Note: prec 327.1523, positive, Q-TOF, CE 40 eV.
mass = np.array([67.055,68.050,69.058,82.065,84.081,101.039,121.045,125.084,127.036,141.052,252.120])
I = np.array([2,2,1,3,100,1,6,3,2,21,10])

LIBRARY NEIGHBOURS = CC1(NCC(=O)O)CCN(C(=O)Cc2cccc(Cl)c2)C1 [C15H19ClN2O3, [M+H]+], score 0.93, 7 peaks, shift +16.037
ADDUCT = [M+H]+
FORMULA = C16H20F2N2O3
FRAGMENTS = 252.120 C14H16F2NO+; 141.052 C8H7F2+; 84.081 C5H10N+
NEUTRAL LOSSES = C2H5NO2 (glycine) to 252.120
SMILES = CC1(NCC(=O)O)CCN(C(=O)CCc2cc(F)ccc2F)C1
